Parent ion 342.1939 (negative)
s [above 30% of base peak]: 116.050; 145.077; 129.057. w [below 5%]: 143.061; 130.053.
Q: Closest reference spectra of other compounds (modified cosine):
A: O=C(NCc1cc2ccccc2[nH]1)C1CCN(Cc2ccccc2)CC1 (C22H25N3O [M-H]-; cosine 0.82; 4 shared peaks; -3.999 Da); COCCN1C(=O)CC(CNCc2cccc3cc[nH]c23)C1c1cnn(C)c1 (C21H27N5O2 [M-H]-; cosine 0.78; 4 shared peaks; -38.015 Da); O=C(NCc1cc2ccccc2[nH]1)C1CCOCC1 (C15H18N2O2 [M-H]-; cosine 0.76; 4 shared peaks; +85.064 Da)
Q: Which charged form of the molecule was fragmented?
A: [M-H]-
Q: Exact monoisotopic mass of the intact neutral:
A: 343.2008
Q: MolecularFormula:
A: C18H25N5O2
Q: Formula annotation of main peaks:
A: 145.077 C9H9N2-, 143.061 C9H7N2-, 129.057 C9H7N-, 116.050 C8H6N-
Q: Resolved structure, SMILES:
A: CNC(=O)CN1CCC(NC(=O)NCc2cc3ccccc3[nH]2)CC1
Q: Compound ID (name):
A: 2-[4-({[(1H-indol-2-yl)methyl]carbamoyl}amino)piperidin-1-yl]-N-methylacetamide
Q: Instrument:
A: Bruker timsTOF Pro 2
Q: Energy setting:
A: 60 eV
Q: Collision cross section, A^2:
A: 201.9
